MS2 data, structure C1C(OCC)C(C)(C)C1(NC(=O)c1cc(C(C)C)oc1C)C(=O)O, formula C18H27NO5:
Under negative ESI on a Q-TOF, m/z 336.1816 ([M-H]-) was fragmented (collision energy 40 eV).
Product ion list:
m/z 107.0503, intensità 4 C7H7O-; m/z 108.0215, intensità 8 C6H4O2-; m/z 121.0537, intensità 9 C7H7NO-; m/z 121.0663, intensità 10 C8H9O-; m/z 122.0609, intensità 32 C7H8NO-; m/z 123.0817, intensità 100 C8H11O-; m/z 149.0479, intensità 60 C8H7NO2-; m/z 150.0916, intensità 10 C9H12NO-; m/z 161.0479, intensità 8 C9H7NO2-; m/z 176.0715, intensità 50 C10H10NO2-; m/z 176.1080, intensità 5 C11H14NO-; m/z 192.1033, intensità 92 C11H14NO2-; m/z 203.0956, intensità 13 C12H13NO2-; m/z 236.0920, intensità 4 C12H14NO4-; m/z 246.1488, intensità 11 C15H20NO2-; m/z 249.1378, intensità 4 C14H19NO3-
Ion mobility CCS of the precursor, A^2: 193.9
